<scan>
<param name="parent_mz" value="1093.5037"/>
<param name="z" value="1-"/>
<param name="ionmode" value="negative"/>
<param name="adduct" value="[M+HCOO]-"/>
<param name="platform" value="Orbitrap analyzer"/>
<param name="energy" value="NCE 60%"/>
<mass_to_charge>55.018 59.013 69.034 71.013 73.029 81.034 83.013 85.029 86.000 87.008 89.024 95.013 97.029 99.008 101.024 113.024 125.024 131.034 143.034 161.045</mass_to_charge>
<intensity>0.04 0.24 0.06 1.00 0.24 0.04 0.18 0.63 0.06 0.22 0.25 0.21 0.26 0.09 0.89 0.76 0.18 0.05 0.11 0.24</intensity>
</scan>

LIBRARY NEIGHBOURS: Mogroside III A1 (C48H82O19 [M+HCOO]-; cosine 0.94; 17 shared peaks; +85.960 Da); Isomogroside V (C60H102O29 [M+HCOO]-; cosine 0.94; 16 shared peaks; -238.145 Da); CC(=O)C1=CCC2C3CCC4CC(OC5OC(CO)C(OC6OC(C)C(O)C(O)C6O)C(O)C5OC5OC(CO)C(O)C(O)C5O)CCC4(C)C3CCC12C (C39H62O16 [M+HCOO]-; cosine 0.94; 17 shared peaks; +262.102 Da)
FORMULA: C50H80O23
CLASS: Steroids and steroid derivatives
NP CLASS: Terpenoids / Steroids
SMILES: O(C1CCC2(C)C(CCC3C2CC(=O)C2(C)C3CC3OC4(CCC(C)CO4)C(C)C32)C1)C1OC(CO)C(OC2OC(CO)C(O)C(OC3OCC(O)C(O)C3O)C2OC2OC(CO)C(O)C(O)C2O)C(O)C1O
NAME: Terrestrosin D
MAIN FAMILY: Zygophyllaceae
